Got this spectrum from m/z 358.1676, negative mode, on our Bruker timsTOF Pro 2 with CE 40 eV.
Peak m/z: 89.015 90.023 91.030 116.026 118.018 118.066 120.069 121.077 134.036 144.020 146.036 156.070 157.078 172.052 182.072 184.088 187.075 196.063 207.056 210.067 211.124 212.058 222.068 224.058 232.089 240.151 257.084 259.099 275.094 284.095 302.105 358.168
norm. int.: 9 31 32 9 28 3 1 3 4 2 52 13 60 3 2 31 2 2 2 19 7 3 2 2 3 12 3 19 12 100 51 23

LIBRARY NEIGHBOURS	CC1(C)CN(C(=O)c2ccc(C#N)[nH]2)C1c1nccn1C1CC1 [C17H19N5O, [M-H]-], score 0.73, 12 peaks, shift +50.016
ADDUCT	[M-H]-
FORMULA	C21H21N5O
PRECURSOR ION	C21H20N5O-
FRAGMENTS	284.095 C17H10N5-, 157.078 C10H9N2-, 146.036 C7H4N3O-
SMILES	CC1(C)CN(C(=O)c2ccc(C#N)[nH]2)C1c1nccn1Cc1ccccc1
